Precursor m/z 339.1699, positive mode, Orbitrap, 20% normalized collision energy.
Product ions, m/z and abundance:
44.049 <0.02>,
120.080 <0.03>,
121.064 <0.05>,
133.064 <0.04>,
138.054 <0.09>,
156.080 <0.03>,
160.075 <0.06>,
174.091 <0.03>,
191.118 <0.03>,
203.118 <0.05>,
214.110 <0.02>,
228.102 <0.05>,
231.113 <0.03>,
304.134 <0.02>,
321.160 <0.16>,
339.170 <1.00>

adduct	[M+H]+
formula	C20H22N2O3
smiles	Cc1ccccc1OCC(=O)NCC1CC(=O)N(c2ccccc2)C1
